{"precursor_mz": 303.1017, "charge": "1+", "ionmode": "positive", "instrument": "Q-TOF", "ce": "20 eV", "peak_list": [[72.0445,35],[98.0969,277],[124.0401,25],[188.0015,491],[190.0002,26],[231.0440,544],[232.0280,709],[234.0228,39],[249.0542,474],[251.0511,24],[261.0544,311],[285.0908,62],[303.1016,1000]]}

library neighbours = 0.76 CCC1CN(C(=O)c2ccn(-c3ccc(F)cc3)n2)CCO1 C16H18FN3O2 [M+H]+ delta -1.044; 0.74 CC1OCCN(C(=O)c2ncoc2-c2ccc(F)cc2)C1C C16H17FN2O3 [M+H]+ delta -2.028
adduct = [M+H]+
formula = C12H18N2O5S
fragments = 285.0908 C12H17N2O4S+, 261.0544 C9H13N2O5S+, 249.0542 C8H13N2O5S+, 232.0280 C8H10NO5S+, 231.0440 C8H11N2O4S+, 188.0015 C6H6NO4S+, 98.0969 C6H12N+, 72.0445 C3H6NO+
smiles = CCC1CN(C(=O)c2ccc(S(=O)(=O)NC)o2)CCO1
